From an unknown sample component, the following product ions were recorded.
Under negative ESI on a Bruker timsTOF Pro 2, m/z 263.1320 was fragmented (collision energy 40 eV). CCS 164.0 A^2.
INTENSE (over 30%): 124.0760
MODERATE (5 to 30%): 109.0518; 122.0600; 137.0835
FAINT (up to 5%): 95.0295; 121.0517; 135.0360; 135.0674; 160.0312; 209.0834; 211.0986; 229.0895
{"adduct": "[M-H]-", "precursor_ion": "C13H16FN4O-", "formula": "C13H17FN4O", "groups": "methoxy, aniline nitrogen, benzene ring, aryl fluoride", "smiles": "COc1ccc(F)cc1CNc1nnc(C(C)C)[nH]1", "name": "N-[(5-fluoro-2-methoxyphenyl)methyl]-5-(propan-2-yl)-4H-1,2,4-triazol-3-amine"}
